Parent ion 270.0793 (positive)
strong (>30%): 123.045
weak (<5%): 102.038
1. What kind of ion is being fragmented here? [M+H]+
2. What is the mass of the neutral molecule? 269.0722
3. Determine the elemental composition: C12H15NO4S
4. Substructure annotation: carboxylic acid; amide; thioether; furan
5. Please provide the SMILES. C1CC(NC(=O)c2cc(C)oc2C)(C(=O)O)CS1
6. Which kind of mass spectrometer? Orbitrap ID-X
7. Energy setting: NCE 20%
